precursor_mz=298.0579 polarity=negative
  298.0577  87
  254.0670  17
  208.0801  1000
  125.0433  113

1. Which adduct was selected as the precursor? [M-H]-
2. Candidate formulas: C13H17NO3S2 (+0.6 ppm), C12H13NO8 (+3.5 ppm), C12H20Cl2FNS (-8.6 ppm); 43 CHNOPSFCl formulas within 10 ppm
3. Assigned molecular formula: C13H17NO3S2
4. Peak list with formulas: 208.0801 C11H14NOS-; 125.0433 C7H9S-
5. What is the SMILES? C(=O)(NC1(C(=O)O)CCSC1)c1cc(C)c(CC)s1
6. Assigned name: 3-(5-ethyl-4-methylthiophene-2-amido)thiolane-3-carboxylic acid
7. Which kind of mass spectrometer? Bruker timsTOF Pro 2
8. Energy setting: 20 eV
9. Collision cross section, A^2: 176.5
